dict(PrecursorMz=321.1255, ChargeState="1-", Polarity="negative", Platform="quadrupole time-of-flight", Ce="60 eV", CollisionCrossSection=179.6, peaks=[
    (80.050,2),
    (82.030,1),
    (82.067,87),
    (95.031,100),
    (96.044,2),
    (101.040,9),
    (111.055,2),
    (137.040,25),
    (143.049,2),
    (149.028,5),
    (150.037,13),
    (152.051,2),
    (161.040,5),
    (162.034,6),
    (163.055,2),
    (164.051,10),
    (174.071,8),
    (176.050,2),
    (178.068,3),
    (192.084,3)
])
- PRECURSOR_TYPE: [M-H]-
- Formulas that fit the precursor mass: C16H19FN2O4 (-0.3 ppm), C13H23ClF4O2 (+1.6 ppm), C11H20ClFN6O2 (+2.3 ppm), C13H20F2N2O5 (-3.9 ppm); 47 CHNOPSFCl formulas within 10 ppm
- Which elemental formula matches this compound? C16H19FN2O4
- Formula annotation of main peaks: 150.037 C8H5FNO-; 95.031 C6H4F-; 82.067 C5H8N-
- List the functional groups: carboxylic acid, amide, tertiary amine, benzene ring, piperazine, aryl fluoride
- Can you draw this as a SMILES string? O=C(c1ccc(F)cc1)N1CCN(C2(C(=O)O)CCOC2)CC1
